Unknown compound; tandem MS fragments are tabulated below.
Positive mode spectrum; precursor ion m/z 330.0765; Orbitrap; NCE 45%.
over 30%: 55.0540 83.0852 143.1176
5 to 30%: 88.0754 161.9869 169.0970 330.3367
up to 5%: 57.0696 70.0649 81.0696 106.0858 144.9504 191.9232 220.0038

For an [M+H]+ ion, the uncharged species has mass 330.0765 - 1.0073 = 329.0692 Da.
5 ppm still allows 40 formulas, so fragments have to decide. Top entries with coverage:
C9H16FN3O7S -0.2 ppm, 98%
C13H17ClN3O3P -1.2 ppm, 98%
C14H17Cl2N3O2 -1.7 ppm, 98%
Tie-break: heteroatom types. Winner C14H17Cl2N3O2 (-1.7 ppm, RDBE 7); runner-up C9H16FN3O7S needs more element kinds.
Fragment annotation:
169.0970 C8H13N2O2+, loss of C6H5Cl2N
161.9869 C6H6Cl2N+, loss of C8H12N2O2
143.1176 C7H15N2O+, loss of C7H3Cl2NO
83.0852 C6H11+, loss of C8H7Cl2N3O2
55.0540 C4H7+, loss of C10H11Cl2N3O2
Which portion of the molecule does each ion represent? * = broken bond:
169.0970 *C(=O)NNC(=O)C1CCCCC1
161.9869 *Nc1ccc(Cl)c(Cl)c1
143.1176 *NNC(=O)C1CCCCC1
83.0852 *C1CCCCC1
Pretty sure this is O=C(NNC(=O)C1CCCCC1)Nc1ccc(Cl)c(Cl)c1 - formula checks out as C14H17Cl2N3O2.
